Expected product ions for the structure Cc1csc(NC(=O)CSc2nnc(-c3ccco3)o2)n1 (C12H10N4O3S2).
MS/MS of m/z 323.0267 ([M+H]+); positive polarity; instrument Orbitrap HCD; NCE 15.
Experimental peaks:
#mz	intensity [%]
95.013	15
113.017	3
115.032	39
141.012	3
149.035	10
155.027	9
186.999	12
207.023	4
209.002	9
211.017	17
230.006	2
305.017	3
323.027	100
